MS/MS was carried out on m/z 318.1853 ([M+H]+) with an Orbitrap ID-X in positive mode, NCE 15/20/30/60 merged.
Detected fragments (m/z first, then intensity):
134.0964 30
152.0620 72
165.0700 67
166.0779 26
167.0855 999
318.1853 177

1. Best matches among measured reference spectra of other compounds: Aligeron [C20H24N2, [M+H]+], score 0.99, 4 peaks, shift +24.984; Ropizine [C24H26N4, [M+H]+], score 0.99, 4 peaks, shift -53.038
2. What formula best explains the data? C22H23NO
3. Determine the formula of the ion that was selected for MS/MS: C22H24NO+
4. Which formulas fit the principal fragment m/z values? 167.0855 C13H11+, 165.0700 C13H9+, 152.0620 C12H8+
5. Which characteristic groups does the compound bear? alcohol; secondary amine; benzene ring
6. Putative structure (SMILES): CC(NCc1ccc(-c2ccccc2)cc1)C(O)c1ccccc1
7. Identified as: 2-[([1,1'-biphenyl]-4-ylmethyl)amino]-1-phenyl-1-propanol
